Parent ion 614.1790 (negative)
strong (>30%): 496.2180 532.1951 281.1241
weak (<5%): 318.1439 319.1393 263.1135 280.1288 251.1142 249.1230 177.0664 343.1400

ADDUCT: [M+HCOO]-
NEUTRAL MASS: 569.1808
FORMULA: C25H33Cl2N5O6
FRAGMENTS: 532.1951 C25H31ClN5O6-, 496.2180 C25H30N5O6-
NP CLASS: Amino acids and Peptides; Oligopeptides
GROUPS: lactam; alcohol; benzene ring; pyrrolidine
NAME: actinc
SMILES: CCC1NC(=O)C2C(Cl)C(Cl)CN2C(=O)C(CC)NC(=O)CC(c2ccccc2)NC(=O)C(CO)NC1=O
MAIN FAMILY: Asteraceae
INSTRUMENT: Orbitrap ID-X
COLLISION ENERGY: 15% (normalized)
